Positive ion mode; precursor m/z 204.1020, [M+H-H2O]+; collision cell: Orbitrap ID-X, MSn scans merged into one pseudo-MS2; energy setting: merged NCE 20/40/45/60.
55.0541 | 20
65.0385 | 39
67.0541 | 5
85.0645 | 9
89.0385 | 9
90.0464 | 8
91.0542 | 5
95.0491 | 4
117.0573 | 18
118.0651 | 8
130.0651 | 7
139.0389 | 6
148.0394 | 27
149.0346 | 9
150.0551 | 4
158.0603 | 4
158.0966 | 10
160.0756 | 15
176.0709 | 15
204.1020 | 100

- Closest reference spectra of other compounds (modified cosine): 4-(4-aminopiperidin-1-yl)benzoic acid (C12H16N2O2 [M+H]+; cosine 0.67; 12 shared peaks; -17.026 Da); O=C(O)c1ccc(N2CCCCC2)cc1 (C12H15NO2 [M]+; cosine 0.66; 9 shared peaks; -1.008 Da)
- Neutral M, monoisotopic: 221.1052
- From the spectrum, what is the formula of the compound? C12H15NO3
- Inferred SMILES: O=C(O)c1ccc(N2CCC(O)CC2)cc1
